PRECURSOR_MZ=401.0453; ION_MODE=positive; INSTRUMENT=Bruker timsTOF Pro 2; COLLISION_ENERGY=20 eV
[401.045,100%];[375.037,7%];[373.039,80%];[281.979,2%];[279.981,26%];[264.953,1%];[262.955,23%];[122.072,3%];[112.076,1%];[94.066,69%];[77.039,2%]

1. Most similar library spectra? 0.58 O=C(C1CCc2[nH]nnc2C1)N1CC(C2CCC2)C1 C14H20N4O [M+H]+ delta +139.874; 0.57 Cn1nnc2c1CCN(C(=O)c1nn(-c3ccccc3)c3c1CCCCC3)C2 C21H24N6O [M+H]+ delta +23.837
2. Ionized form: [M+H]+
3. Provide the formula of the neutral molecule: C16H12ClF3N4OS
4. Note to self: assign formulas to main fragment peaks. 279.981 C10H6ClF3NOS+; 262.955 C10H3ClF3OS+
5. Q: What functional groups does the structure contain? amide, benzene ring, thiophene, trifluoromethyl, aryl chloride
6. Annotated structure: O=C(NC1CCc2[nH]nnc2C1)c1sc2cc(C(F)(F)F)ccc2c1Cl
